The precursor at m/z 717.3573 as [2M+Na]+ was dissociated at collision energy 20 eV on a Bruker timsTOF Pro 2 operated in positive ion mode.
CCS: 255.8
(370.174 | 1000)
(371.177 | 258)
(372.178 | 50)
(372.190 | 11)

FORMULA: C18H25N3O4
